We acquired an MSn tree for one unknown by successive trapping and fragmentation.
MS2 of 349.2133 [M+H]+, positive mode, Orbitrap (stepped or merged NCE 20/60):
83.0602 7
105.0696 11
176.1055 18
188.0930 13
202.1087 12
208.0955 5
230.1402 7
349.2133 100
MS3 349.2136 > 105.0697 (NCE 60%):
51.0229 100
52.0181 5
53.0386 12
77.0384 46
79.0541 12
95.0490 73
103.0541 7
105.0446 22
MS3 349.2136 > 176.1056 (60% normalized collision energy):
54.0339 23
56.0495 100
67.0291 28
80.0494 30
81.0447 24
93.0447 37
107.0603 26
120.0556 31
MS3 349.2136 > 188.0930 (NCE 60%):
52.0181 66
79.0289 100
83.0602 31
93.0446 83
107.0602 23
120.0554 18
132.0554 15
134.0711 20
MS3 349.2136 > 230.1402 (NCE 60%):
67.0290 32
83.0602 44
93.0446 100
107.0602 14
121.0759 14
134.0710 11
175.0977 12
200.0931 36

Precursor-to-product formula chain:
C20H25N6+ -(C12H16N6)-> C8H9+
C20H25N6+ -(C11H13N2)-> C9H12N4+
C20H25N6+ -(C11H15N)-> C9H10N5+
C20H25N6+ -(C8H9N)-> C12H16N5+
Candidate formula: C20H24N6. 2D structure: C1CN(CCc2ccccc2)CCN1c1cc(-n2ccnc2C)ncn1.
